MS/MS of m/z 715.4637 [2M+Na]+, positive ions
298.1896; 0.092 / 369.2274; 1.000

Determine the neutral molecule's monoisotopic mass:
346.2369
Identify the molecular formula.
C19H30N4O2
Report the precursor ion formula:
C38H60N8NaO4+
Which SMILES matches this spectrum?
CCNC(=O)N1CCC(Nc2cccc(C(=O)N(CC)CC)c2)CC1
Instrument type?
Bruker timsTOF Pro 2
CE:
stepped 20/40/60 eV
CCS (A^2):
260.0
